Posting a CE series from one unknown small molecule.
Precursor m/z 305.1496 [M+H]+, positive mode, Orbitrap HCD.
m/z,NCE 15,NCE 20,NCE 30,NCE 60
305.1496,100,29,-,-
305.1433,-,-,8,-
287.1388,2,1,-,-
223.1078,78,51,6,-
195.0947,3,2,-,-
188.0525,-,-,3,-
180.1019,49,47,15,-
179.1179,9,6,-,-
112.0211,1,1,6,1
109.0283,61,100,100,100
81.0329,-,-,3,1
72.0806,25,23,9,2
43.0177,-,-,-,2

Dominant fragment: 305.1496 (C16H21N2O4+) at low energy, 109.0283 (C6H5O2+) at high energy.
Key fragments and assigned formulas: 223.1078 C11H15N2O3+, 180.1019 C10H14NO2+, 109.0283 C6H5O2+, 72.0806 C4H10N+. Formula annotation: C16H20N2O4. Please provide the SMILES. c1(C)occc1C(=O)NCCCCNC(=O)c1ccoc1C.
